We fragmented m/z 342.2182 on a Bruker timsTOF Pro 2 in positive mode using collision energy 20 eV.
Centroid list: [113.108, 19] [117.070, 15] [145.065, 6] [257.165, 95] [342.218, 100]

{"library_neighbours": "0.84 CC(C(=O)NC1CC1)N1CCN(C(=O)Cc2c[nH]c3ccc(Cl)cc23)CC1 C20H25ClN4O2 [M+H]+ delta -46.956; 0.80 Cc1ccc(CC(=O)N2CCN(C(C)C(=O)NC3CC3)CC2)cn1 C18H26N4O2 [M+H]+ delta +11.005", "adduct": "[M+H]+", "candidate_formulas": "C15H30F3N3S (-1.0 ppm), C20H27N3O2 (+1.7 ppm), C12H32ClN7S (-5.6 ppm); 28 CHNOPSFCl formulas within 10 ppm", "formula": "C20H27N3O2", "precursor_ion": "C20H28N3O2+", "fragments": "257.165 C16H21N2O+, 145.065 C10H9O+, 117.070 C9H9+, 113.108 C6H13N2+", "rdbe": "9", "smiles": "C(=O)(NC1CC1)C(C)N1CCN(C(=O)C2(c3ccccc3)CC2)CC1", "name": "N-cyclopropyl-2-[4-(1-phenylcyclopropanecarbonyl)piperazin-1-yl]propanamide"}
